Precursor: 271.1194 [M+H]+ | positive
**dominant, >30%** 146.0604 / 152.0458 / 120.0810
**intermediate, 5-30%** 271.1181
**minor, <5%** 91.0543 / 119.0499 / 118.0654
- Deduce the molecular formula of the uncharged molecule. C14H14N4O2
- Key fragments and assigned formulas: 152.0458 C6H6N3O2+, 146.0604 C9H8NO+, 120.0810 C8H10N+
- Structure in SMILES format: Cn1ccnc(NC(=O)N2Cc3ccccc3C2)c1=O
- Instrument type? Bruker timsTOF Pro 2
- Which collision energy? 20 eV
- CCS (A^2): 160.5
